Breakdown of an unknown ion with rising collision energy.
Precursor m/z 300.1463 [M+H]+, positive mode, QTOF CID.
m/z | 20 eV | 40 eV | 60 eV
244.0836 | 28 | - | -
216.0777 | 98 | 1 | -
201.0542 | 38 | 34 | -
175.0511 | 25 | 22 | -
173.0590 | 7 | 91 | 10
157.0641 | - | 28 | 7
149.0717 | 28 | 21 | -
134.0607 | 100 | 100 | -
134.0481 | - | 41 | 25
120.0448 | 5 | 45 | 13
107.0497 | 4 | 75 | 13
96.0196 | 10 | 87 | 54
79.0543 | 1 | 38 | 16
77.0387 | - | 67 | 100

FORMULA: C15H17N5O2
SMILES: COc1ccccc1-c1noc(-c2cn(C(C)(C)C)nn2)n1
